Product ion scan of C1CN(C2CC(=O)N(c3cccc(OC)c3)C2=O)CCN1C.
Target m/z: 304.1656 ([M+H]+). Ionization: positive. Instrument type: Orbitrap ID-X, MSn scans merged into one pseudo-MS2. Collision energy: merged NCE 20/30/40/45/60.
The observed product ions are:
mz 58.0650 | intensity 32 | assignment C3H8N+
mz 70.0650 | intensity 15 | assignment C4H8N+
mz 77.0385 | intensity 18 | assignment C6H5+
mz 79.0177 | intensity 32 | assignment C5H3O+
mz 92.0255 | intensity 14 | assignment C6H4O+
mz 95.0490 | intensity 14 | assignment C6H7O+
mz 101.1071 | intensity 58 | assignment C5H13N2+
mz 107.0126 | intensity 21 | assignment C6H3O2+
mz 122.0361 | intensity 25 | assignment C7H6O2+
mz 127.1229 | intensity 18 | assignment C7H15N2+
mz 135.0313 | intensity 22 | assignment C7H5NO2+
mz 150.0548 | intensity 65 | assignment C8H8NO2+
mz 165.0546 | intensity 79
mz 204.0656 | intensity 41 | assignment C11H10NO3+
mz 262.1189 | intensity 15 | assignment C13H16N3O3+
mz 304.1655 | intensity 100 | assignment C16H22N3O3+
